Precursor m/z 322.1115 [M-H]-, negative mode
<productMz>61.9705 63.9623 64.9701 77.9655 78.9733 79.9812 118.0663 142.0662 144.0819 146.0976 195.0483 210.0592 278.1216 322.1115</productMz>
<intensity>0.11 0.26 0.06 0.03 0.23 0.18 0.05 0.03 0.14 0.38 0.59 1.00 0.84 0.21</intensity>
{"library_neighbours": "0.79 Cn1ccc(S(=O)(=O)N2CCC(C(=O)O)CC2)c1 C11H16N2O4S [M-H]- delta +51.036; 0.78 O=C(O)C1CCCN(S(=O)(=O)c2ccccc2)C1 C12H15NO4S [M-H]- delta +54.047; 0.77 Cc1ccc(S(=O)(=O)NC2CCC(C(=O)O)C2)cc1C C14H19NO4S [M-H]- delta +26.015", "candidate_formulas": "C16H21NO4S (-1.1 ppm), C10H20F3NO7 (-1.3 ppm), C9H18FN7O3S (+3.7 ppm); 23 CHNOPSFCl formulas within 5 ppm", "formula": "C16H21NO4S", "smiles": "O=C(O)C1CCN(S(=O)(=O)c2ccc3c(c2)CCCC3)CC1", "instrument": "Orbitrap ID-X, MSn scans merged into one pseudo-MS2", "collision_energy": "NCE 20/40/45/60 merged"}
